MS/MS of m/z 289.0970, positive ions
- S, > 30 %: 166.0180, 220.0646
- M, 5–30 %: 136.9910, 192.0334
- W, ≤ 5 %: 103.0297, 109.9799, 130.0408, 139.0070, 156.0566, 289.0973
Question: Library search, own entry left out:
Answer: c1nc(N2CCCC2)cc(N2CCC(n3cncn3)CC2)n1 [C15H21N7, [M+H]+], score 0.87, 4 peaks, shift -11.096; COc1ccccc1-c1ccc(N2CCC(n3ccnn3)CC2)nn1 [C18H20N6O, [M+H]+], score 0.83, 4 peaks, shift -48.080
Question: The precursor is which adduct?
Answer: [M+H]+
Question: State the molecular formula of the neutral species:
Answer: C13H13ClN6
Question: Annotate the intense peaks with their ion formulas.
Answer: 220.0646 C11H11ClN3+, 192.0334 C9H7ClN3+, 166.0180 C7H5ClN3+, 136.9910 C6H2ClN2+, 103.0297 C6H3N2+
Question: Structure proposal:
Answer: N#Cc1cnc(N2CCC(n3cncn3)CC2)c(Cl)c1
Question: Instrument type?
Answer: Bruker timsTOF Pro 2
Question: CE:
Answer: 20/40/60 eV combined
Question: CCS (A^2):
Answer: 174.7
